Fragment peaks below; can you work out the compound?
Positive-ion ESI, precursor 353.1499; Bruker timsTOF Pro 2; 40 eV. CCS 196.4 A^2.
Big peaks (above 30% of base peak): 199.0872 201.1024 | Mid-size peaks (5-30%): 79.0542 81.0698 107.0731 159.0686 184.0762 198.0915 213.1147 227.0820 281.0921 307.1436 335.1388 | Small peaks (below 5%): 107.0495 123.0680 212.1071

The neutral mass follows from [M+H]+ as 353.1499 - 1.0073 = 352.1426 Da.
10 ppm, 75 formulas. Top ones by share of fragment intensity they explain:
C20H20N2O4 +0.9 ppm, 100%
C13H20N8O2S -1.0 ppm, 100%
C10H18F2N8O4 +2.0 ppm, 100%
Result: C20H20N2O4 (+0.9 ppm, RDBE 12). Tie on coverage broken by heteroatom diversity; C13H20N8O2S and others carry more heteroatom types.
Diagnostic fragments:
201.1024 C12H13N2O+, loss of C8H8O3
199.0872 C12H11N2O+, loss of C8H10O3
159.0686 C10H9NO+, loss of C10H12NO3
81.0698 C6H9+, loss of C14H12N2O4
79.0542 C6H7+, loss of C14H14N2O4
Annotation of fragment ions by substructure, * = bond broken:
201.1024 *Nc1ccc(Oc2cccnc2)c(C)c1
199.0872 *Nc1ccc(Oc2cccnc2)c(C)c1
81.0698 *C1CC=CCC1*
79.0542 *C1CC=CCC1*
Final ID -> c1cc(Oc2cccnc2)c(C)cc1NC(=O)C1CC=CCC1C(=O)O | C20H20N2O4
